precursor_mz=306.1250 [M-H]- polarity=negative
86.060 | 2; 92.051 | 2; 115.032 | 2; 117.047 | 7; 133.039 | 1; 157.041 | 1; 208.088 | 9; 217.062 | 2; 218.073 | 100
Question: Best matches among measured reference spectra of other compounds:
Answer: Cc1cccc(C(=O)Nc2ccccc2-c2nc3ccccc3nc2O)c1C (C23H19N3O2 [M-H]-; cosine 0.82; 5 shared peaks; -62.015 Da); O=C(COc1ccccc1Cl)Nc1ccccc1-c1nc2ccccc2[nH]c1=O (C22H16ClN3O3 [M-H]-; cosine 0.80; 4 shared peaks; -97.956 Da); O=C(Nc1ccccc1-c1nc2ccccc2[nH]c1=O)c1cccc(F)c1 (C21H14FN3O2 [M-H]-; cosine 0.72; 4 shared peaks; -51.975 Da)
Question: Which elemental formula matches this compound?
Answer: C18H17N3O2
Question: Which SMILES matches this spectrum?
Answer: CC(C)C(=O)Nc1ccccc1-c1nc2ccccc2[nH]c1=O
Question: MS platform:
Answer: Bruker timsTOF Pro 2
Question: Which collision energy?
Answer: 60 eV
Question: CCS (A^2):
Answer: 175.1
